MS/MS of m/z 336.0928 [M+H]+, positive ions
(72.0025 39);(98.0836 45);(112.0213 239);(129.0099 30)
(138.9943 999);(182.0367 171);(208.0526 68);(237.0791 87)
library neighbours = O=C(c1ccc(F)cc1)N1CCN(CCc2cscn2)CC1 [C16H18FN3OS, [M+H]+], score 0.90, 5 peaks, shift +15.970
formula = C16H18ClN3OS
smiles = Clc1cccc(C(=O)N2CCN(Cc3nc(C)cs3)CC2)c1
instrument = Orbitrap ID-X
collision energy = 60% (normalized)
